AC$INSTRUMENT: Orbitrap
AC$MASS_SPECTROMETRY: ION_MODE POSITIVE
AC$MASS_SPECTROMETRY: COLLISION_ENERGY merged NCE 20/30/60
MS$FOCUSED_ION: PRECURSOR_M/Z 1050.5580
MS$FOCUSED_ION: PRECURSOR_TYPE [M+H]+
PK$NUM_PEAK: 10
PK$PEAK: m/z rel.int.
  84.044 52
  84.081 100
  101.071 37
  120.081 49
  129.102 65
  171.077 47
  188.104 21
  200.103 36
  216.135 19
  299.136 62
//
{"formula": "C46H75N13O15", "smiles": "C(CN)CCC(NC(=O)C(CO)NC(=O)C(Cc1ccccc1)NC(=O)C(CCC(N)=O)NC(=O)C(C)NC(=O)CNC(C)=O)C(=O)NC(C(=O)NC(C)C(=O)NC(C)C(=O)NC(CCCCN)C(=O)O)C(C)O"}
